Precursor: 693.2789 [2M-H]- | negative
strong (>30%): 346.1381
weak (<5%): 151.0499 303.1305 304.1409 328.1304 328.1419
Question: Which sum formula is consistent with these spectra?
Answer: C18H19F2N3O2
Question: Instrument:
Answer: Bruker timsTOF Pro 2
Question: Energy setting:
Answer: stepped 20/40/60 eV
Question: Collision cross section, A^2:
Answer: 253.4
